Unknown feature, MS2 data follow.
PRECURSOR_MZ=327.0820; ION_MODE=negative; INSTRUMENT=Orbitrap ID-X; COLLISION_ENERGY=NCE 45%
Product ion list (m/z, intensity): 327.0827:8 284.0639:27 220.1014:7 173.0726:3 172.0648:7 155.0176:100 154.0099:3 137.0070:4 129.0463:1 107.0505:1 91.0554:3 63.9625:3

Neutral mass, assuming [M-H]-: 327.0820 + 1.0073 = 328.0893 Da.
For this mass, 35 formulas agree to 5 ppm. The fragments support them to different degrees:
C14H17FN2O4S -0.1 ppm, 96%
C8H18FN6O3PS +3.1 ppm, 99%
C17H16N2O3S +3.4 ppm, 100%
Consensus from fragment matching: C17H16N2O3S (+3.4 ppm error, RDBE 11).
Fragment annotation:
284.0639 C15H12N2O2S-, loss of C2H3O
172.0648 C10H8N2O-, loss of C7H7O2S
155.0176 C7H7O2S-, loss of C10H8N2O
154.0099 C7H6O2S-, loss of C10H9N2O
137.0070 C7H5OS-, loss of C10H10N2O2
The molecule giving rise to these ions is Cc1ncc(-c2ccc(NS(=O)(=O)c3ccccc3C)cc2)o1 (C17H16N2O3S).
